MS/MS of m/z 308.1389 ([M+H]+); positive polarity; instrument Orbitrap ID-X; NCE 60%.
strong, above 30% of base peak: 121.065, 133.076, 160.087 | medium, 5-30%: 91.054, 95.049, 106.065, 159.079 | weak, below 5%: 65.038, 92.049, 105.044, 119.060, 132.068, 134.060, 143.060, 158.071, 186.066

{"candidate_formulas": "C10H21N5O4S (+0.6 ppm), C13H18ClN7 (+1.3 ppm), C18H17N3O2 (-1.5 ppm); 15 CHNOPSFCl formulas within 5 ppm", "formula": "C18H17N3O2", "diagnostic_ions": "91.054 = benzyl/tropylium", "smiles": "n1ccc(-c2ccc(NC(=O)Cc3cccc(OC)c3)cc2)[nH]1"}
